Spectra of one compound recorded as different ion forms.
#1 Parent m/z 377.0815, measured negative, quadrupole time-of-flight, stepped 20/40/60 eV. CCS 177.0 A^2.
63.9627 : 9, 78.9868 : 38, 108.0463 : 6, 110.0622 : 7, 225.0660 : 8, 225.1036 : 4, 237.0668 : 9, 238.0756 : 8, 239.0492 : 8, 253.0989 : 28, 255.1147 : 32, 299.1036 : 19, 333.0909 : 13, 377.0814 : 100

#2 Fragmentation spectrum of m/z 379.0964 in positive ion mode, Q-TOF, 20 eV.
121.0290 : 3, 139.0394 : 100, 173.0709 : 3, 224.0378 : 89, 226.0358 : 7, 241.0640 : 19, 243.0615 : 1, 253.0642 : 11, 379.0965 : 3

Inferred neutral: 378.0888 from 377.0815 as [M-H]-, 378.0891 from 379.0964 as [M+H]+
- Which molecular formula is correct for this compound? C17H18N2O6S
- Annotate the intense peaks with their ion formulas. from the [M-H]- precursor, 333.0909 C16H17N2O4S-; 299.1036 C16H15N2O4-; 255.1147 C15H15N2O2-; 253.0989 C15H13N2O2-; 78.9868 CH3O2S-
- Proposed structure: Cc1oc(CNC(=O)c2ccc3c(c2)CCN3S(C)(=O)=O)cc1C(=O)O
